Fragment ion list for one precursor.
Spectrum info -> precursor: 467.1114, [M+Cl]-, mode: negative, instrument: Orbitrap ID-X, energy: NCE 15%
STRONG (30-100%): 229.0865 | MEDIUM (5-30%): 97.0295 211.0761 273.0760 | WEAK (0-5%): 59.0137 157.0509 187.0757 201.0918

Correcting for [M+Cl]-, the parent compound comes out at 467.1114 - 34.9694 = 432.1420 Da.
Entry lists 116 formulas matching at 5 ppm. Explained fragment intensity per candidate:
C22H24O9 -0.1 ppm, 100%
C18H20F4N4O4 -0.2 ppm, 100%
C16H17FN10O4 +0.4 ppm, 100%
C17H21N8O4P -0.8 ppm, 100%
C14H28N2O11S +1.4 ppm, 100%
Tie-break: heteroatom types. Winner C22H24O9 (-0.1 ppm, RDBE 11); runner-up C18H20F4N4O4 needs more element kinds.
Sub-formulas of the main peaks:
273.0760 C15H13O5-, loss of C7H11ClO4
229.0865 C14H13O3-, loss of C8H11ClO6
211.0761 C14H11O2-, loss of C8H13ClO7
201.0918 C13H13O2-, loss of C9H11ClO7
97.0295 C5H5O2-, loss of C17H19ClO7
Candidate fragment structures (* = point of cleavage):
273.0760 *C1C(O)C(C)=C2C(=O)C3OC3(C)C2C2OC(=O)C(=C)C12
Assign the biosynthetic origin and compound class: Terpenoids / Sesquiterpenoids
In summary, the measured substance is C=C1C(=O)OC2C1C(OC(=O)C(=CC)COC(C)=O)C(O)C(C)=C1C(=O)C3OC3(C)C12, of composition C22H24O9.
The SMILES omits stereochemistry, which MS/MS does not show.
